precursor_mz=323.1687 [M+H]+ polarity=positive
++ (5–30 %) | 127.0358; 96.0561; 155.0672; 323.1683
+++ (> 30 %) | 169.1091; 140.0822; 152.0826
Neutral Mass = 322.1605
Formula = C16H20F2N4O
Precursor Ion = C16H21F2N4O+
Fragments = 169.1091 C7H13N4O+, 155.0672 C9H9F2+, 152.0826 C7H10N3O+, 140.0822 C6H10N3O+, 96.0561 C4H6N3+
Rdbe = 8
Groups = secondary amine, benzene ring, aryl fluoride
Smiles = CC(C)(NCc1nnc2n1CCOCC2)c1ccc(F)c(F)c1
Name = [2-(3,4-difluorophenyl)propan-2-yl]({5H,6H,8H,9H-[1,2,4]triazolo[4,3-d][1,4]oxazepin-3-yl}methyl)amine
Instrument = Bruker timsTOF Pro 2
Collision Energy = stepped 20/40/60 eV
Ccs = 167.9
